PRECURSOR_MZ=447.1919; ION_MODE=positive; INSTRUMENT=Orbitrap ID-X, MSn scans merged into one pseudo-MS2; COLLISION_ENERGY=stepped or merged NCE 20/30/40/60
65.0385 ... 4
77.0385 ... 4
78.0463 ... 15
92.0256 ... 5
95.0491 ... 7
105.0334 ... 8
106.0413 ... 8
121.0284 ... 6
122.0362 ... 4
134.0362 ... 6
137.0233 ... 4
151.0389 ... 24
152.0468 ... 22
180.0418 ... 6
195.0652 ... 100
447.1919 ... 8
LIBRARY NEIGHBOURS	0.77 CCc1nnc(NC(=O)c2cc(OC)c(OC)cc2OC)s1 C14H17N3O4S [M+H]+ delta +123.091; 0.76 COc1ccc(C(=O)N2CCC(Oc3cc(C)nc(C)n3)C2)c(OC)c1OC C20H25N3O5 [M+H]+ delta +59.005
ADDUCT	[M+H]+
NEUTRAL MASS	446.1842
FORMULA	C26H26N2O5
FRAGMENTS	195.0652 C10H11O4+; 152.0468 C8H8O3+; 151.0389 C8H7O3+; 134.0362 C8H6O2+; 121.0284 C7H5O2+; 106.0413 C7H6O+; 105.0334 C7H5O+; 78.0463 C6H6+
GROUPS	amide, methoxy, benzene ring
SMILES	COc1ccc(C(=O)Nc2ccc3c(c2)CN(C(=O)c2ccccc2)CC3)c(OC)c1OC
